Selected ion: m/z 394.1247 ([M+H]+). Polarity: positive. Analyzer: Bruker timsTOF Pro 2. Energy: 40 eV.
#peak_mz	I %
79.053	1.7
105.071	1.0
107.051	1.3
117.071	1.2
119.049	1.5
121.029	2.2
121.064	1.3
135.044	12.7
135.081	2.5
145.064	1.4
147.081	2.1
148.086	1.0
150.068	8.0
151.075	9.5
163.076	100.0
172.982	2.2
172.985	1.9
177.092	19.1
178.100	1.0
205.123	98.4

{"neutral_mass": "393.1181", "precursor_ion": "C18H24N3O3S2+", "fragments": "205.123 C13H17O2+; 177.092 C11H13O2+; 163.076 C10H11O2+; 151.075 C9H11O2+; 135.044 C8H7O2+", "formula": "C18H23N3O3S2", "rdbe": "9", "groups": "amide; thioether; benzene ring", "smiles": "Cc1nnc(SCC(=O)NC(c2ccc3c(c2)OCCCO3)C(C)C)s1"}
